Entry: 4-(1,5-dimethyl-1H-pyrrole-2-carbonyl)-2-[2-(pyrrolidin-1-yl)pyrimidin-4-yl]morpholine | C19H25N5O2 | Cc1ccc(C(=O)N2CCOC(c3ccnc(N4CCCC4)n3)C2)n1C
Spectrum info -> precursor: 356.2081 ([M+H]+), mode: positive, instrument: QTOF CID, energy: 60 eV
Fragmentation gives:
94.0657 13 C6H8N+
108.0560 7 C5H6N3+
122.0604 100 C7H8NO+
150.0666 25 C7H8N3O+
165.1029 6 C9H13N2O+
190.0976 7 C10H12N3O+
192.1136 10 C10H14N3O+
CCS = 188.0
